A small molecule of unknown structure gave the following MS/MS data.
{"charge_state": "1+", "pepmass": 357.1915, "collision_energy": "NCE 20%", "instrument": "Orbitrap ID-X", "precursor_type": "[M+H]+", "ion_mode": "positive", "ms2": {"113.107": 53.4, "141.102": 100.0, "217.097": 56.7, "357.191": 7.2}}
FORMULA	C19H24N4O3
SMILES	O=C(NC1CCN(Cc2ccccc2)C1=O)N1CCN(C2CC2)C(=O)C1
